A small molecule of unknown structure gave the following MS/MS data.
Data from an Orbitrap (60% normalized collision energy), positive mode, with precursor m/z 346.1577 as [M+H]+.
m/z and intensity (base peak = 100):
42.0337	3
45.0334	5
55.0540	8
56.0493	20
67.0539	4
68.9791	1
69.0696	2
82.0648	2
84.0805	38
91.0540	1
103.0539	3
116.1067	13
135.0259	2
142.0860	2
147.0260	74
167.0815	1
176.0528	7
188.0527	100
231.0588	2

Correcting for [M+H]+, the parent compound comes out at 346.1577 - 1.0073 = 345.1504 Da.
31 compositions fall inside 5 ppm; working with C18H23N3O2S (-2.0 ppm; RDBE 9).
Can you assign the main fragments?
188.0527 C11H10NS+, loss of C7H14N2O2
176.0528 C10H10NS+, loss of C8H14N2O2
116.1067 C6H14NO+, loss of C12H10N2OS
84.0805 C5H10N+, loss of C13H14N2O2S
56.0493 C3H6N+, loss of C15H18N2O2S
55.0540 C4H7+, loss of C14H17N3O2S
45.0334 C2H5O+, loss of C16H19N3OS
Proposed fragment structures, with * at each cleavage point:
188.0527 *Cc1ccc(-c2csc(C)n2)cc1
176.0528 *c1ccc(-c2csc(C)n2)cc1
116.1067 *N1CCC(COC)C1
84.0805 *CC1CCN(*)C1
Identified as COCC1CCN(C(=O)NCc2ccc(-c3csc(C)n3)cc2)C1 (molecular formula C18H23N3O2S).
